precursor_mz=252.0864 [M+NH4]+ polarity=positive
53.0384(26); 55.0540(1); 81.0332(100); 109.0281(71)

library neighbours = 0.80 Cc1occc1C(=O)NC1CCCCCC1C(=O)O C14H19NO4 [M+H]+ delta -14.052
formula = C12H10O5
precursor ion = C12H14NO5+
fragments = 109.0281 C6H5O2+, 81.0332 C5H5O+, 53.0384 C4H5+
class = Organic oxygen compounds / Organooxygen compounds
groups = aldehyde, furan
smiles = O=Cc1ccc(COCc2ccc(C=O)o2)o1
name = Cirsiumaldehyde
instrument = Orbitrap ID-X
collision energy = NCE 60
